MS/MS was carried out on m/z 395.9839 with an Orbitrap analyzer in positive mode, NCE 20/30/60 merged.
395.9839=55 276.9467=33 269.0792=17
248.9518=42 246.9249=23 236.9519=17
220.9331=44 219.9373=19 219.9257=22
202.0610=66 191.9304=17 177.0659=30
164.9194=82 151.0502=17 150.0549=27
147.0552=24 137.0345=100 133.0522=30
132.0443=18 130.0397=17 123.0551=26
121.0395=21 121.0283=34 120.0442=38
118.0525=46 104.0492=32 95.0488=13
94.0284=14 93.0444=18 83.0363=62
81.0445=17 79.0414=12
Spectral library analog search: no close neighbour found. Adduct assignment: [M+H]+. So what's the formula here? C14H10IN3O3. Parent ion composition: C14H11IN3O3+. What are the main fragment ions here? 202.0610 C10H8N3O2+, 164.9194 C3H2I+, 137.0345 C6H5N2O2+. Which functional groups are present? amide, nitrile, benzene ring, furan. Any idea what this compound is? 2-(2-cyanophenoxy)-N'-[(5-iodo-2-furyl)methylene]acetohydrazide. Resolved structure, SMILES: N#Cc1ccccc1OCC(=O)NN=Cc1ccc(I)o1.
